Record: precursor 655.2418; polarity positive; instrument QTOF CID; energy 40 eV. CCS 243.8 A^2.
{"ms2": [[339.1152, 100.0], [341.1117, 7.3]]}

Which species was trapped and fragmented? [2M+Na]+. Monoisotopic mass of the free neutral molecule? 316.1257. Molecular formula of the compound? C14H21FN2O3S.
